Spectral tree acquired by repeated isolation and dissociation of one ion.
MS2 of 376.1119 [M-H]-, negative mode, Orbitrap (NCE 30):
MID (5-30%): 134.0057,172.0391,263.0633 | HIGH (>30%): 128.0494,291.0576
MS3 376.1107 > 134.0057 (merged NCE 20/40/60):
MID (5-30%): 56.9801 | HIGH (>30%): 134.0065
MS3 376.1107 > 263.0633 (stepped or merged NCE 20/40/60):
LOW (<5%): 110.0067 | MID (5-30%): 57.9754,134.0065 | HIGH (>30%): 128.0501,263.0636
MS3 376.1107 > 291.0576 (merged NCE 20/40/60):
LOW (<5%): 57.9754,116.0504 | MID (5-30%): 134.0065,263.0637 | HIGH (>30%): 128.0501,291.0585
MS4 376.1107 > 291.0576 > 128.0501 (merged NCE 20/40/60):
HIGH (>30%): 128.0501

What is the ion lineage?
C21H18N3O2S- -(C5H7NO2)-> C16H11N2S-
formula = C21H19N3O2S
smiles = CC(C)NC(=O)Cn1cc(C(=O)c2cc3cccnc3s2)c2ccccc21
